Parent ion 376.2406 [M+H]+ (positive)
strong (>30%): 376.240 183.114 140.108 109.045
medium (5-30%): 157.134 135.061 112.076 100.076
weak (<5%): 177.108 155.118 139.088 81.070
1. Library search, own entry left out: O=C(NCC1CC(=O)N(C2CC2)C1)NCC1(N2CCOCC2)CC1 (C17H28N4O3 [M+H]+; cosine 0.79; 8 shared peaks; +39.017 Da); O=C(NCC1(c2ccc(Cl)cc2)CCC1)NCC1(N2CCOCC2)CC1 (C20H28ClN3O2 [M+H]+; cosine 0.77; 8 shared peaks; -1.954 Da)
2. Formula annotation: C21H30FN3O2
3. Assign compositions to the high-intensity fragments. 183.114 C9H15N2O2+; 157.134 C8H17N2O+; 155.118 C8H15N2O+; 140.108 C8H14NO+; 135.061 C9H8F+; 112.076 C6H10NO+; 109.045 C7H6F+; 100.076 C5H10NO+
4. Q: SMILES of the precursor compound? O=C(NCC1(N2CCOCC2)CC1)NC(c1cccc(F)c1)C1CCCC1
5. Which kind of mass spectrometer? Bruker timsTOF Pro 2
6. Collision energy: 20/40/60 eV combined
7. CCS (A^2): 191.9
